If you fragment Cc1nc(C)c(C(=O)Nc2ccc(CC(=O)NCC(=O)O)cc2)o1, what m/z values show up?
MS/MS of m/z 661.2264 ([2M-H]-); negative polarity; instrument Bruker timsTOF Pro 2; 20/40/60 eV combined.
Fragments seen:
m/z | intensidade [%]
74.0246 | 5
158.0249 | 3
255.0778 | 41
330.1101 | 100
CCS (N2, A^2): 241.3
